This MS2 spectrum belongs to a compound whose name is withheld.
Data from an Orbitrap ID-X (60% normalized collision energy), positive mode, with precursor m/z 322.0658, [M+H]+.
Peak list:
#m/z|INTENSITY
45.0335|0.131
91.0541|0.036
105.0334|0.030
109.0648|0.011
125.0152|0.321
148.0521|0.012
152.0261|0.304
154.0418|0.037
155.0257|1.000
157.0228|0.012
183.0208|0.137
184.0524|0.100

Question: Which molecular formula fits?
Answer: C16H16ClNO2S
Question: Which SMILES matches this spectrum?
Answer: COC(=O)C(c1ccccc1Cl)N1CCc2ccsc2C1
